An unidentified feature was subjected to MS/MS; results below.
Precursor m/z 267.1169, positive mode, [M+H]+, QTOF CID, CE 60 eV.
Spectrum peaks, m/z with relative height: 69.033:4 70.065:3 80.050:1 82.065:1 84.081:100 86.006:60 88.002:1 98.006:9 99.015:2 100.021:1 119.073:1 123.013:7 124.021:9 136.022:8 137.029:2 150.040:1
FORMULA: C13H18N2O2S
SMILES: O=C(C1CCOC1)N1CCCCC1c1nccs1
